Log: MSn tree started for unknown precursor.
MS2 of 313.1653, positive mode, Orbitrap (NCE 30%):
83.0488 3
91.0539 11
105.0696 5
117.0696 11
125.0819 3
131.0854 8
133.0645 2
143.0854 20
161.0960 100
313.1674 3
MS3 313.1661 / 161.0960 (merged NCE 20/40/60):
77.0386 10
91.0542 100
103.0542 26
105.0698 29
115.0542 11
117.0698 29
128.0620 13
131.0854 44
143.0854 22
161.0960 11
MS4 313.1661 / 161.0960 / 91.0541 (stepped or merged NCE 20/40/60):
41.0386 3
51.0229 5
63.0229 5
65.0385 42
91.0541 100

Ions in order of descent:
C17H21N4O2+, minus C6H8N4O gives C11H13O+, minus C4H6O gives C7H7+
Adduct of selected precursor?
[M+H]+
Formula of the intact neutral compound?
C17H20N4O2
Please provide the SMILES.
O=C(N1CC(n2nccn2)C1)C1(c2ccccc2)CCOCC1
